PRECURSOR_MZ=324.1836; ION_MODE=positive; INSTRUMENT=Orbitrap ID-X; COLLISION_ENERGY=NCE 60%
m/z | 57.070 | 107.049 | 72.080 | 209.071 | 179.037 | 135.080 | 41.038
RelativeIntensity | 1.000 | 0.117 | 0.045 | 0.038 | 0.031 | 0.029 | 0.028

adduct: [M+H]+
formula: C17H26ClN3O
smiles: CCN1CCN(c2c(Cl)cccc2NC(=O)C(C)(C)C)CC1
name: N-[3-chloro-2-(4-ethylpiperazin-1-yl)phenyl]-2,2-dimethylpropanamide
